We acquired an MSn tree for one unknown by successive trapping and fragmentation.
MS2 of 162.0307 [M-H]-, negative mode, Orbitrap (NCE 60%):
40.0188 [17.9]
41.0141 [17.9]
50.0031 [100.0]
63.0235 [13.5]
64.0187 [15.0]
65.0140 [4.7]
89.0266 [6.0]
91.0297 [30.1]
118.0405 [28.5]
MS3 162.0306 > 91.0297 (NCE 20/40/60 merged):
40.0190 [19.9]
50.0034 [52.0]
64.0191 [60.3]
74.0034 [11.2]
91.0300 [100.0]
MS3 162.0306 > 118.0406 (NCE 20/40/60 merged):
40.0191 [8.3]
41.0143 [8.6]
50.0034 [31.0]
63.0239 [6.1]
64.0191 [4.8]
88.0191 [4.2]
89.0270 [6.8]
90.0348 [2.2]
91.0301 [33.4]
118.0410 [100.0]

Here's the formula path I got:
C7H4N3O2- -(CO2)-> C6H4N3-
FORMULA: C7H5N3O2
SMILES: O=C(O)c1ccc2nncn2c1
NAME: [1,2,4]triazolo[4,3-a]pyridine-6-carboxylic acid
